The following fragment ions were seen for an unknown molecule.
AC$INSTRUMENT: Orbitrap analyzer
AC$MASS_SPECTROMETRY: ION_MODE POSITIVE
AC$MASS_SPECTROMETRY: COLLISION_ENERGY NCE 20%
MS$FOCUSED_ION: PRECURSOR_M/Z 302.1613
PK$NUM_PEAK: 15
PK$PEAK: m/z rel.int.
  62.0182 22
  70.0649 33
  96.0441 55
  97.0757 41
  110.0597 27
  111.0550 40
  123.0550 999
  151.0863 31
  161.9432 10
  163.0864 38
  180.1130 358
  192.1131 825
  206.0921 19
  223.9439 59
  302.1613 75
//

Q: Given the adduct [M+H]+, what is the neutral mass? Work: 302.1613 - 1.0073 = 301.1540 Da.
12 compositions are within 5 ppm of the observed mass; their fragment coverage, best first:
C15H19N5O2 +0.5 ppm, 96%
C12H20FN5O3 -3.3 ppm, 96%
C13H24N3O3P -5.0 ppm, 96%
C10H20ClN9 +3.3 ppm, 53%
Parsimony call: C15H19N5O2 (+0.5 ppm, RDBE 9) beats C12H20FN5O3, which covers the fragments equally but needs more heteroatom kinds.
Annotated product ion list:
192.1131 C10H14N3O+, loss of C5H6N2O
180.1130 C9H14N3O+, loss of C6H6N2O
163.0864 C9H11N2O+, loss of C6H9N3O
123.0550 C6H7N2O+, loss of C9H13N3O
111.0550 C5H7N2O+, loss of C10H13N3O
97.0757 C5H9N2+, loss of C10H11N3O2
96.0441 C5H6NO+, loss of C10H14N4O
Substructures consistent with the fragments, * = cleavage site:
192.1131 *C1CCN(C(=O)c2c(C)n[nH]c2C)C1
180.1130 *N1CCC(Oc2ccc(C)nn2)C1
163.0864 *CCC(C*)Oc1ccc(C)nn1
123.0550 *C(=O)c1c(C)n[nH]c1C
Conclusion: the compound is Cc1ccc(OC2CCN(C(=O)c3c(C)n[nH]c3C)C2)nn1, formula C15H19N5O2.
Stereochemistry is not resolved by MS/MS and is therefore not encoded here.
